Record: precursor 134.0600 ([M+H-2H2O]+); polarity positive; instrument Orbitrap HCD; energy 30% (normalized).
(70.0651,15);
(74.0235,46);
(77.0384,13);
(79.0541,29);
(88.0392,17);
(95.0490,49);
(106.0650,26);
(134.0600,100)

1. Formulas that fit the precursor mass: C8H11NO3 (-0.2 ppm), C6H13F2NS (+1.0 ppm)
2. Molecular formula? C8H11NO3
3. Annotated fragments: 106.0650 C7H8N+
4. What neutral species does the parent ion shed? CO (carbon monoxide) to 106.0650
5. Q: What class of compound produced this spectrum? Pyridoxines
6. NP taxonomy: Alkaloids / Nicotinic acid alkaloids
7. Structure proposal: Cc1ncc(CO)c(CO)c1O
8. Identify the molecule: pyridoxine
9. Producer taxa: Homo sapiens, Escherichia coli
